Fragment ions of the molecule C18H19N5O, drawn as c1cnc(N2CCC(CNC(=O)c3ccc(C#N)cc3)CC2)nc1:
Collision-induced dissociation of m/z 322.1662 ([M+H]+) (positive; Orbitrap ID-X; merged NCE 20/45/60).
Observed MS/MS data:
**Abundant [>30%]** 322.1660 [C18H20N5O+] 176.1181 [C10H14N3+] 130.0286 [C8H4NO+] 108.0554 [C5H6N3+]
**Less abundant [5-30%]** 130.0395 122.0711 [C6H8N3+]
**Low abundance [<5%]** 174.1025 [C10H12N3+] 148.0868 [C8H10N3+] 134.0711 [C7H8N3+] 120.0443 [C7H6NO+] 96.0554 [C4H6N3+] 81.0696 [C6H9+]
